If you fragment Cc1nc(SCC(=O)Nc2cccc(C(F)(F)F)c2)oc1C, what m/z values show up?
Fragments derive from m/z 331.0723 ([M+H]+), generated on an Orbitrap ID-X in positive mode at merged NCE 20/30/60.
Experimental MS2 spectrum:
42.034:5 55.054:26 82.065:34 100.021:15 128.016:11 142.032:49 170.027:100 331.072:39
